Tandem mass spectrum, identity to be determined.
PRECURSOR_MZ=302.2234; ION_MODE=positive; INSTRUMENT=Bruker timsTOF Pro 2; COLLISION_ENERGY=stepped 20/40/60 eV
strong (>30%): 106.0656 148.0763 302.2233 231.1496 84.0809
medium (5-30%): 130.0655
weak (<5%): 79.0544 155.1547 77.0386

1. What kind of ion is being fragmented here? [M+H]+
2. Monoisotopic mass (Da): 301.2154
3. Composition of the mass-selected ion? C18H28N3O+
4. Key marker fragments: 77.0386 = phenyl
5. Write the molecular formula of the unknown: C18H27N3O
6. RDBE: 7
7. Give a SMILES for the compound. N1(CC2CCCN2Cc2ccccc2NC(C)=O)CCCC1
